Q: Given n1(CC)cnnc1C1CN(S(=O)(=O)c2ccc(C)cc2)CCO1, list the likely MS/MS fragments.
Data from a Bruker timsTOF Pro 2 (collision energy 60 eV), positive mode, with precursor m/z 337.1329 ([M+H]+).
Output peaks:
```
• 70.0410	0.06
• 91.0554	1.00
• 98.0354	0.10
• 98.0713	0.08
• 110.0711	0.07
• 123.0679	0.18
• 124.0875	0.14
• 126.0664	0.10
• 127.0756	0.06
• 139.0234	0.06
• 151.0983	0.28
• 155.0190	0.05
```
Collision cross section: 254.6
